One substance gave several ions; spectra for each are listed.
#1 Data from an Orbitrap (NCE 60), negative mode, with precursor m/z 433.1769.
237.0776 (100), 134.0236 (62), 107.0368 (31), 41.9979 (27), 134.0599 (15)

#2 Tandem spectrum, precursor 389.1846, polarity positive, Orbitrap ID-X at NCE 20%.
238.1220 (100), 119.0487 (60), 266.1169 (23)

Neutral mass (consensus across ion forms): 388.1787 from 433.1769 as [M+HCOO]-; 388.1773 from 389.1846 as [M+H]+
FORMULA	C24H24N2O3
FRAGMENTS	from the [M+HCOO]- precursor, 41.9979 CNO-
SMILES	COc1ccc(NC(=O)C(Cc2ccccc2)NC(=O)c2ccc(C)cc2)cc1
